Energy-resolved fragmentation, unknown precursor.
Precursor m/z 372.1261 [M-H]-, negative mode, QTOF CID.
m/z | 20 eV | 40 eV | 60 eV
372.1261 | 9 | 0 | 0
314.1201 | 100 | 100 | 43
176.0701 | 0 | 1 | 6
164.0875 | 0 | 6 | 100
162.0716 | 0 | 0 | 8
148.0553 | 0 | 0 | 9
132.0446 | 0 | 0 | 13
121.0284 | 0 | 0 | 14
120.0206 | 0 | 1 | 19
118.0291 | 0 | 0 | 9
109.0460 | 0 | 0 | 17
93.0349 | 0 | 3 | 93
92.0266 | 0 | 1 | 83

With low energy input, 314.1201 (C18H17FNO3-) is the prominent product ion; with high energy input, 164.0875 (C10H11FN-) is.
{"fragments": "314.1201 C18H17FNO3-, 164.0875 C10H11FN-, 132.0446 C8H6NO-, 121.0284 C7H5O2-, 120.0206 C7H4O2-, 109.0460 C7H6F-, 93.0349 C6H5O-, 92.0266 C6H4O-", "formula": "C20H20FNO5", "smiles": "Cc1cc(C2CN(C(=O)c3ccc(OCC(=O)O)cc3)CCO2)ccc1F"}
